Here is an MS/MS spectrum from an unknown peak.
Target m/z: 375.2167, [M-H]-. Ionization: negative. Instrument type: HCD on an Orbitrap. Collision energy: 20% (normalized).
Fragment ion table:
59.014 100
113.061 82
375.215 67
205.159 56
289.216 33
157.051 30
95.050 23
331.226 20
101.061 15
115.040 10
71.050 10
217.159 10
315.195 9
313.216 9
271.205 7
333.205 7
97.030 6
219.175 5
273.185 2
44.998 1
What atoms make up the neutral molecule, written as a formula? C22H32O5
Structural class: Lipids and lipid-like molecules > Prenol lipids > Diterpenoids
Compound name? 16-Acetoxy-6-oxo-7,13-labdadien-15-oic acid
What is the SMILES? CC(=O)OCC(=CC(=O)O)CCC1C(C)=CC(=O)C2C(C)(C)CCCC12C
Detected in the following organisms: Acritopappus confertus
